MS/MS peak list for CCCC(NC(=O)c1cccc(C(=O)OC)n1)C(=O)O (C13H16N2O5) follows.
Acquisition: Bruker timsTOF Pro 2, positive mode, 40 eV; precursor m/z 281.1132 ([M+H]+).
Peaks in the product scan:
78.0340 9 = C5H4N+, 92.0497 12 = C6H6N+, 106.0291 7 = C6H4NO+, 131.0242 4 = C7H3N2O+, 136.0398 100 = C7H6NO2+, 163.0509 8 = C8H7N2O2+, 164.0347 4 = C8H6NO3+, 217.0979 6 = C12H13N2O2+
Ion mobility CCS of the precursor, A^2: 166.7
